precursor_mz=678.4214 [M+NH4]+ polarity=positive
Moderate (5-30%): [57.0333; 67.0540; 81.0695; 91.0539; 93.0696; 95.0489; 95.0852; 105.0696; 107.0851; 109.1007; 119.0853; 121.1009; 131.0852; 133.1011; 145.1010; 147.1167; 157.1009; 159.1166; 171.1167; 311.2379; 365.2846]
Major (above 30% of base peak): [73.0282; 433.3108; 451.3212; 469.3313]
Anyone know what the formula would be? C37H56O10. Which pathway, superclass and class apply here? Terpenoids; Triterpenoids. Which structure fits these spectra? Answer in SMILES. CC(=O)OC1CC23CC24CCC(OC2OCC(O)C(O)C2O)C(C)(C)C4CCC3C2(C)CC3OC4(CC(C)C3C12C)OCC1(C)OC14. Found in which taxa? Actaea racemosa, Actaea cimicifuga and others. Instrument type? Orbitrap ID-X. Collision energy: merged NCE 15/20/60.
